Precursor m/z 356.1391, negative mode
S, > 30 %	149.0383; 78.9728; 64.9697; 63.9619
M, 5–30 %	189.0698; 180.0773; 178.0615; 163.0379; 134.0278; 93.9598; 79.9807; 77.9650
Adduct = [M-H]-
Candidate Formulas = C14H23N5O4S (-2.0 ppm), C14H29ClNO5P (-2.3 ppm), C16H24ClN3O4 (+2.4 ppm); 33 CHNOPSFCl formulas within 5 ppm
Formula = C14H23N5O4S
Smiles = O=c1n(C)c(N2CCC(NS(=O)(=O)N3CCCC3)C2)cc(=O)n1C
Instrument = Orbitrap ID-X
Collision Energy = NCE 60
